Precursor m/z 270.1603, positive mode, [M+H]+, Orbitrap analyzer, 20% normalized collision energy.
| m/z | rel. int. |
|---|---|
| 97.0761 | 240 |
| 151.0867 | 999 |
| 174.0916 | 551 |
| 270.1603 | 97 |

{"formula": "C16H19N3O", "smiles": "C(Cn1nc(C)cc1C)C(=O)N1CCc2ccccc21"}
